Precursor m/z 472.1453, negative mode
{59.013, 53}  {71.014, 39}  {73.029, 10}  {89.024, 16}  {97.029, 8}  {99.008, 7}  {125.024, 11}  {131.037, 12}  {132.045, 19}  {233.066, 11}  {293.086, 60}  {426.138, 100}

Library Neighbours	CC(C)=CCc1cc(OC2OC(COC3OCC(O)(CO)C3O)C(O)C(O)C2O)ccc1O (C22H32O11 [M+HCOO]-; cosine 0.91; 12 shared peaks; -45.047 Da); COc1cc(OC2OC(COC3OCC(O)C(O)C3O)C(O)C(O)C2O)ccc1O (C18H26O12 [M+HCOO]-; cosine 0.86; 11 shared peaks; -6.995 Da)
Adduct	[M+HCOO]-
Candidate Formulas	C19H25NO10 (-1.8 ppm), C11H27ClFN5O9 (-2.4 ppm), C14H27F5N3O2PS (-2.5 ppm), C23H26ClN3OS (-3.3 ppm), C18H23F2N5O3S (-4.4 ppm); 91 CHNOPSFCl formulas within 5 ppm
Formula	C19H25NO10
Fragments	426.138 C19H24NO10-; 293.086 C11H17O9-; 233.066 C9H13O7-; 132.045 C8H6NO-; 131.037 C8H5NO-; 89.024 C3H5O3-; 71.014 C3H3O2-; 59.013 C2H3O2-
Class	Organic oxygen compounds > Organooxygen compounds > Carbohydrates and carbohydrate conjugates
Smiles	c1[nH]c2ccccc2c1OC1OC(COC2OCC(O)(CO)C2O)C(O)C(O)C1O
Instrument	Orbitrap ID-X
Collision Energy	merged NCE 15/20/60
